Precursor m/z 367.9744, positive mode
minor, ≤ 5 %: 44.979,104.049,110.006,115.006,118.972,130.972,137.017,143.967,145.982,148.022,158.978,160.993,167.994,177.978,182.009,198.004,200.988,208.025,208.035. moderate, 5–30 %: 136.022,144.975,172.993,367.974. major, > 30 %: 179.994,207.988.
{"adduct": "[M+H]+", "formula": "C14H10ClN3OS3", "fragments": "207.988 C9H6NOS2+, 179.994 C8H6NS2+, 136.022 C7H6NS+", "groups": "amide, thioether, benzene ring, thiophene, thiazole, aryl chloride", "smiles": "O=C(CSc1nc2ccccc2s1)NN=Cc1ccc(Cl)s1", "instrument": "Orbitrap ID-X", "collision_energy": "merged NCE 20/30/60"}
